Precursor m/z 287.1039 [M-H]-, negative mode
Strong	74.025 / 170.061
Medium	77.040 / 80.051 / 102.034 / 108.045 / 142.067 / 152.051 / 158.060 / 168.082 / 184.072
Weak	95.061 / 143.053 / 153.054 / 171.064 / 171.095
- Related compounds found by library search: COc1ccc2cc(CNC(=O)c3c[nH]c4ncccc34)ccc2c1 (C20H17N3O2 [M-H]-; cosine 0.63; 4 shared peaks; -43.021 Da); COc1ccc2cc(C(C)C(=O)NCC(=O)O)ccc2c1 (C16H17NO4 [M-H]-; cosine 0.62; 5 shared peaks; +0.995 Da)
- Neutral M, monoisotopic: 288.1110
- What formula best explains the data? C15H16N2O4
- Suggested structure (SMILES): Cc1nc(CCC(=O)NCC(=O)O)oc1-c1ccccc1
- MS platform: Bruker timsTOF Pro 2
- Collision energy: 60 eV
- Collision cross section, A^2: 172.8
